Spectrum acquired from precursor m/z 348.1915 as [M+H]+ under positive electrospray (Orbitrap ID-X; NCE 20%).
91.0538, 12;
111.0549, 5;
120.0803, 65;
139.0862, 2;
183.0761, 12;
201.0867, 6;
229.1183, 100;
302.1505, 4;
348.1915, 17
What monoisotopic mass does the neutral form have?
347.1845
Formulas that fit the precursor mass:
C18H25N3O4 (-0.8 ppm), C18H31ClFNS (-2.2 ppm), C11H25N9O2S (-2.8 ppm), C19H21N7 (-4.7 ppm); 20 CHNOPSFCl formulas within 5 ppm
From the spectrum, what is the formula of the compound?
C18H25N3O4
Deduced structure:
c1cccc(CN2CCC(=NNC(=O)OCC)C(C(=O)OCC)C2)c1
